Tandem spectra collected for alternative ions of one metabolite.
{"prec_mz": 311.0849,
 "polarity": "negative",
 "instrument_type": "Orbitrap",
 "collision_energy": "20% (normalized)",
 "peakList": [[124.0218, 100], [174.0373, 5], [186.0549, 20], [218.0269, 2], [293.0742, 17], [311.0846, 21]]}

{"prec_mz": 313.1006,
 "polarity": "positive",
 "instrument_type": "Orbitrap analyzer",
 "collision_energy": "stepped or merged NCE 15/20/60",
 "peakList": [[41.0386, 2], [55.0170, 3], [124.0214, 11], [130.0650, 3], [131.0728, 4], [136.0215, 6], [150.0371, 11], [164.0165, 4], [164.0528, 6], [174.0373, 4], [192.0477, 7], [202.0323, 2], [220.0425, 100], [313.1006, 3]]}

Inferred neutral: 312.0922 from 311.0849 as [M-H]-, 312.0933 from 313.1006 as [M+H]+
FORMULA	C17H16N2O2S
FRAGMENTS	from the [M+H]+ precursor, 220.0425 C11H10NO2S+, 192.0477 C10H10NOS+, 164.0528 C9H10NS+, 150.0371 C8H8NS+, 124.0214 C6H6NS+
SMILES	O=C(CC1CSc2ccccc2NC1=O)Nc1ccccc1
